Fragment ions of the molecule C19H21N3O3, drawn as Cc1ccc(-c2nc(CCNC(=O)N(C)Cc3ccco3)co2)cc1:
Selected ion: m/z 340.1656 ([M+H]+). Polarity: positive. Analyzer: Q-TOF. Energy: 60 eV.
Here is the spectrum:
158.097; 0.322 / 143.074; 0.130 / 131.086; 0.242 / 130.068; 0.057 / 129.071; 0.070 / 119.050; 0.132 / 118.066; 1.000 / 117.069; 0.123 / 116.063; 0.148 / 115.055; 0.095 / 91.055; 0.401 / 81.035; 0.766
CCS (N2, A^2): 180.7
